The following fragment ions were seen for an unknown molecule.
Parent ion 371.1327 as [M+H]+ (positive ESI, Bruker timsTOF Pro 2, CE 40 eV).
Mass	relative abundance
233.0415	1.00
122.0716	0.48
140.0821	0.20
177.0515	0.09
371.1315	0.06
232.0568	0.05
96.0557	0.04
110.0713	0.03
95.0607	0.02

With [M+H]+ as the ion type, we get M = 371.1327 - 1.0073 = 370.1254.
Taking C19H16F2N4O2 from the 113 candidates at 10 ppm (+3.5 ppm error, RDBE 13).
Fragment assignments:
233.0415 C13H7F2O2+, loss of C6H10N4
232.0568 C13H8F2NO+, loss of C6H9N3O
177.0515 C11H7F2+, loss of C8H10N4O2
122.0716 C6H8N3+, loss of C13H9F2NO2
110.0713 C5H8N3+, loss of C14H9F2NO2
96.0557 C4H6N3+, loss of C15H11F2NO2
Which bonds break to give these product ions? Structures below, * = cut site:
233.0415 *C(=O)c1ccc(Oc2ccc(F)c(F)c2)cc1
122.0716 *C1CCc2ncnn2C1
110.0713 *CCc1ncnn1C*
Annotation: O=C(NC1CCc2ncnn2C1)c1ccc(Oc2ccc(F)c(F)c2)cc1, C19H16F2N4O2
